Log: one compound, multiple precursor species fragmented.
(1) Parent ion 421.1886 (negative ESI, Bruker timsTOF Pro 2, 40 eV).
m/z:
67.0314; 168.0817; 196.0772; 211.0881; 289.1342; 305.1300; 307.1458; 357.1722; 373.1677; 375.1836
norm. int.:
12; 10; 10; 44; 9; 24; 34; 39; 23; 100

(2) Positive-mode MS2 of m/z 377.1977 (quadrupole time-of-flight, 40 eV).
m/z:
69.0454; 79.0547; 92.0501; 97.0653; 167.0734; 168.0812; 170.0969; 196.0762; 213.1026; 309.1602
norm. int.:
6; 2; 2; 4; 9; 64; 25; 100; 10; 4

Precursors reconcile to 376.1904 from 421.1886 as [M+HCOO]-, 376.1904 from 377.1977 as [M+H]+.
Question: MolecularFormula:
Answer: C22H24N4O2
Question: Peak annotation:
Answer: from the [M+HCOO]- precursor, 375.1836 C22H23N4O2-, 357.1722 C22H21N4O-, 307.1458 C19H19N2O2-, 211.0881 C13H11N2O-, 67.0314 C3H3N2-
Question: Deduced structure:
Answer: O=C(NC1CC(Cn2ccnc2)CC1O)c1cccc(Nc2ccccc2)c1
